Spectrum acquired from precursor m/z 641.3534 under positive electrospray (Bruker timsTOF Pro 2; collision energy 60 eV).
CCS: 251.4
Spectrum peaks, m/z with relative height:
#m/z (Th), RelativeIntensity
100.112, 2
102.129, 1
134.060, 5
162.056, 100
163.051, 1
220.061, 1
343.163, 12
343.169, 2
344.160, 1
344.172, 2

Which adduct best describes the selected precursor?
[2M+H]+
So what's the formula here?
C17H24N2O4
Formula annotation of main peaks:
162.056 C9H8NO2+, 134.060 C8H8NO+
What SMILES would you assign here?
CC(=O)Nc1cccc(C(=O)OCC(=O)N(C(C)C)C(C)C)c1
